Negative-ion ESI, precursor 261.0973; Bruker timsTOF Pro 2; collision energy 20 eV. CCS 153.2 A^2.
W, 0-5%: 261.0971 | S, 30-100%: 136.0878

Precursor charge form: [M-H]-. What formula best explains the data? C10H13F3N4O. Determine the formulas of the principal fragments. 136.0878 C7H10N3-. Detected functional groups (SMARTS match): urea; pyrrolidine; pyrazole; trifluoromethyl. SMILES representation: O=C(NCC(F)(F)F)N1CCCC1c1ccn[nH]1.
